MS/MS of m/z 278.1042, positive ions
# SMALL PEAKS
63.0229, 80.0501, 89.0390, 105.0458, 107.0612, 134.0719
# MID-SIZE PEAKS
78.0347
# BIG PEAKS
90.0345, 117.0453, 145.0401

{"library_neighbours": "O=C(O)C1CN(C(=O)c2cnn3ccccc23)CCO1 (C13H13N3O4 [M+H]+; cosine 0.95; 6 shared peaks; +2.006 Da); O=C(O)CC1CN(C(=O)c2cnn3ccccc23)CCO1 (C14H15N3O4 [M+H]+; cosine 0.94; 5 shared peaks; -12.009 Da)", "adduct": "[M+H]+", "neutral_mass": "277.0964", "formula": "C15H11N5O", "precursor_ion": "C15H12N5O+", "fragments": "145.0401 C8H5N2O+; 134.0719 C7H8N3+; 117.0453 C7H5N2+", "groups": "amide; benzene ring; pyridine; pyrazole", "smiles": "O=C(Nc1ccc2c[nH]nc2c1)c1cnn2ccccc12", "instrument": "Bruker timsTOF Pro 2", "collision_energy": "60 eV", "ccs": "171.2"}
